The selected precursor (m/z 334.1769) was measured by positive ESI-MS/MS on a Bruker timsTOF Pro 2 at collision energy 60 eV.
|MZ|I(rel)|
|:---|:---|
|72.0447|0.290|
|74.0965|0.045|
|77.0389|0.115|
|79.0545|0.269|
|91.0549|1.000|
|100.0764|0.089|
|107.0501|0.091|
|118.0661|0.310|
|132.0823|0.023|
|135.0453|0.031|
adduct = [M+H]+
neutral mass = 333.1689
formula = C17H23N3O4
smiles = N(CC)(CC)C(=O)NC1CCN(C(C(=O)O)c2ccccc2)C1=O
name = 2-{3-[(diethylcarbamoyl)amino]-2-oxopyrrolidin-1-yl}-2-phenylacetic acid
